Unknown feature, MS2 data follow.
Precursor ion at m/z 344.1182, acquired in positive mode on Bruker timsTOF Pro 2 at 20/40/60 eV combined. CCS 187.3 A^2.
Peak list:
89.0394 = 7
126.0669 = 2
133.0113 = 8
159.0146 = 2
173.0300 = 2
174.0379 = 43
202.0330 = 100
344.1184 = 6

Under [M+H]+, neutral M equals 344.1182 - 1.0073 = 343.1109 Da.
Mass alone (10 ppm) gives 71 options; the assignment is C16H17N5O2S, error +1.8 ppm, RDBE 11.
Breaking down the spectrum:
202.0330 C11H8NOS+, loss of C5H10N4O
174.0379 C10H8NS+, loss of C6H10N4O2
89.0394 C7H5+, loss of C9H13N5O2S
Fragments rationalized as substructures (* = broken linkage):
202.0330 *C(=O)c1ccc(-c2csc(C)n2)cc1
174.0379 *c1ccc(-c2csc(C)n2)cc1
The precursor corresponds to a C16H17N5O2S species with structure Cc1nc(-c2ccc(C(=O)NCCCn3cn[nH]c3=O)cc2)cs1.
